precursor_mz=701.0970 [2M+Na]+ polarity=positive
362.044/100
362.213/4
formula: C15H15Cl2N3O2
precursor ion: C30H30Cl4N6NaO4+
instrument: Bruker timsTOF Pro 2
collision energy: 20/40/60 eV combined
ccs: 270.6
